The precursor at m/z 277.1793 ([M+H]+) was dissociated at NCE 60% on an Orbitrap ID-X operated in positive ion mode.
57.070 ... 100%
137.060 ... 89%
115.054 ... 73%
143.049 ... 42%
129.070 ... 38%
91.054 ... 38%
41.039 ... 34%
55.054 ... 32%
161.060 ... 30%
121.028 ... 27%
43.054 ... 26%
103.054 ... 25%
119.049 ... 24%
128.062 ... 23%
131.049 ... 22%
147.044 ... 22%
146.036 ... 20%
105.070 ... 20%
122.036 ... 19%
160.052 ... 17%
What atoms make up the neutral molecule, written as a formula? C17H24O3. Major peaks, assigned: 143.049 C10H7O+, 137.060 C8H9O2+, 129.070 C10H9+, 115.054 C9H7+, 57.070 C4H9+. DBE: 6. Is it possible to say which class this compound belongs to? Phenylpropanoids and polyketides > Cinnamic acids and derivatives > Hydroxycinnamic acids and derivatives. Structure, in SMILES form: CCCCCCCC(=O)C=Cc1ccc(O)c(OC)c1.
